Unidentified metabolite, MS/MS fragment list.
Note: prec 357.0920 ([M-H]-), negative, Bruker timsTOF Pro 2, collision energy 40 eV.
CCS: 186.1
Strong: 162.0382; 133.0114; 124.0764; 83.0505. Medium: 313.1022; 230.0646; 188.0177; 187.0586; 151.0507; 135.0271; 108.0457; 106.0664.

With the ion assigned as [M-H]-, the free molecule has mass 357.0920 + 1.0073 = 358.0993.
Accurate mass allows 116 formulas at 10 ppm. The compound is C18H18N2O4S (+1.5 ppm, 11 rings plus double bonds).
Interpretation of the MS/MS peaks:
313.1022 C17H17N2O2S-, loss of carbon dioxide (CO2)
188.0177 C10H6NOS-, loss of C8H11NO3
162.0382 C9H8NS-, loss of C9H9NO4
135.0271 C8H7S-, loss of C10H10N2O4
133.0114 C8H5S-, loss of C10H12N2O4
124.0764 C7H10NO-, loss of C11H7NO3S
106.0664 C7H8N-, loss of C11H9NO4S
These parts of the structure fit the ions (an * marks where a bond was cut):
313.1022 *c1sc2ccccc2c1CNC(=O)C(C)c1c(C)noc1C
162.0382 *NCc1c(*)sc2ccccc12
135.0271 *c1sc2ccccc2c1*
133.0114 *c1sc2ccccc2c1*
In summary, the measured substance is Cc1noc(C)c1C(C)C(=O)NCc1c(C(=O)O)sc2ccccc12, of composition C18H18N2O4S.
